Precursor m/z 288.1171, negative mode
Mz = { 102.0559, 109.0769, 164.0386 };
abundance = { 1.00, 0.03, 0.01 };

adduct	[M-H]-
formula	C12H17F2N3O3
precursor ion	C12H16F2N3O3-
fragments	109.0769 C6H9N2-, 102.0559 C4H8NO2-
groups	carboxylic acid; amide; pyrazole
smiles	Cc1nn(C(F)F)c(C)c1CC(=O)NC(C)(C)C(=O)O
instrument	Bruker timsTOF Pro 2
collision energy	60 eV
ccs	168.1
